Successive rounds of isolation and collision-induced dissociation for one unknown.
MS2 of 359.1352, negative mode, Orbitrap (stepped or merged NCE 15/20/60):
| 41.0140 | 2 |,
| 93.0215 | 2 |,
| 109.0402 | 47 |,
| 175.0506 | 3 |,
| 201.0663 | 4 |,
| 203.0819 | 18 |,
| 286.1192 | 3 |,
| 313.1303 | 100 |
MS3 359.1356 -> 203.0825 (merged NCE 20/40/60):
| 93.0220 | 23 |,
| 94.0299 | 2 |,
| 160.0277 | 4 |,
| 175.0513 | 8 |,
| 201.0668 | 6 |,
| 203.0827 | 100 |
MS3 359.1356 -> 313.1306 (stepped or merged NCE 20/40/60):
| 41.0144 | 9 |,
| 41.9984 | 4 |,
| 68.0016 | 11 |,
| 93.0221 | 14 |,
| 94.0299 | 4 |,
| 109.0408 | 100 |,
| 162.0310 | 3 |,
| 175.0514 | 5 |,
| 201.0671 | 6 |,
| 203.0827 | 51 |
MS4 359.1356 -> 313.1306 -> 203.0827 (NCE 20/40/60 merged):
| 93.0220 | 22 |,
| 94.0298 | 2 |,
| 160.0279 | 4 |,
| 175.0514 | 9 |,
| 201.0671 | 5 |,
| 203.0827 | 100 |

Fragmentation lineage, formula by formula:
C17H19N4O5- -(C6H8N2O3)-> C11H11N2O2-
C17H19N4O5- -(CH2O2)-> C16H17N4O3- -(C5H6N2O)-> C11H11N2O2-
Q: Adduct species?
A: [M+HCOO]-
Q: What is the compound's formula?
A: C16H18N4O3
Q: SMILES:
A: O=C(c1cncc(O)c1)N1CCCCC1c1noc(C2CC2)n1
